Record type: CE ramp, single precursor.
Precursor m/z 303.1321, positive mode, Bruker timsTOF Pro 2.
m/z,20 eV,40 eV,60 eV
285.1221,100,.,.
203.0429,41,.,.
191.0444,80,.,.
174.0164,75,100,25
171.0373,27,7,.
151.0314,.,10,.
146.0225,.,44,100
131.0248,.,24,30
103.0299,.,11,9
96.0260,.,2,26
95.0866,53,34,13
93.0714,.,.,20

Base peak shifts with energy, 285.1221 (C14H16F3N2O+) first, then 146.0225 (C8H4NO2+) at the top of the ramp.
ADDUCT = [M+H]+
FRAGMENTS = 285.1221 C14H16F3N2O+, 203.0429 C8H6F3N2O+, 191.0444 C7H6F3N2O+, 174.0164 C7H3F3NO+, 146.0225 C8H4NO2+, 95.0866 C7H11+
FORMULA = C14H17F3N2O2
SMILES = O=C(NCC(O)C1CCCC1)c1cccnc1C(F)(F)F
NAME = N-(2-cyclopentyl-2-hydroxyethyl)-2-(trifluoromethyl)pyridine-3-carboxamide
